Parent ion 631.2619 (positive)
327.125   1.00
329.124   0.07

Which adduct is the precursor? [2M+Na]+. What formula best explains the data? C15H20N4OS. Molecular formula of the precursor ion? C30H40N8NaO2S2+. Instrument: Bruker timsTOF Pro 2. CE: 20 eV. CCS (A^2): 241.7.
